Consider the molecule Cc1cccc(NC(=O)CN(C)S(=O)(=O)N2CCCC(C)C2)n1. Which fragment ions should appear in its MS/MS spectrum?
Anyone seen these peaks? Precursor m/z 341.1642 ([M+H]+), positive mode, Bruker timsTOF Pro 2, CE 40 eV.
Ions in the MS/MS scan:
171.023 100
119.061 27
135.056 15
92.050 12
107.061 10
109.077 9
149.072 6
205.101 6
Collision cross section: 180.6
